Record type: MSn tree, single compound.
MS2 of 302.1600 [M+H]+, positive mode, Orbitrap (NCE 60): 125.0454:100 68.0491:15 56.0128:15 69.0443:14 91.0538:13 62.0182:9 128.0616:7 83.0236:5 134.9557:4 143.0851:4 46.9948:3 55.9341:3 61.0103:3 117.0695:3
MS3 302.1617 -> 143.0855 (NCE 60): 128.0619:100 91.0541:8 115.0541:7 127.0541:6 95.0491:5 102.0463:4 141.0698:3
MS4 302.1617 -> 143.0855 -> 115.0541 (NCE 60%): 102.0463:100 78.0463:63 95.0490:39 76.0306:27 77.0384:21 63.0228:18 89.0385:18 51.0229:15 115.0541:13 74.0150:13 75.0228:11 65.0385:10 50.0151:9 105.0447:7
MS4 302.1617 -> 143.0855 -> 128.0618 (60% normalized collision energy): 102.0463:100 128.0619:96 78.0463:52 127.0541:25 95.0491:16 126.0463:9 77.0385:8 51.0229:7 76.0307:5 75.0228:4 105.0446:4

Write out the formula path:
C15H20N5O2+ -(C4H9N5O2)-> C11H11+ -(C2H4)-> C9H7+
C15H20N5O2+ -(C4H9N5O2)-> C11H11+ -(CH3)-> C10H8+
{"formula": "C15H19N5O2", "smiles": "Cn1nncc1NC(=O)N1CC(O)C(Cc2ccccc2)C1"}
